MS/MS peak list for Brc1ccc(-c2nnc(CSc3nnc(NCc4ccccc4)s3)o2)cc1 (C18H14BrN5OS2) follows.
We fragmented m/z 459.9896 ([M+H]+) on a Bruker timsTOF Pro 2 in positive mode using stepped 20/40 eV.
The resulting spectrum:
[459.9896, 60] C18H15BrN5OS2+, [236.9637, 7], [223.0245, 7], [204.0598, 17], [192.0598, 15] C9H10N3S+, [182.9447, 32], [180.9663, 16], [102.0462, 12], [91.0545, 100] C7H7+
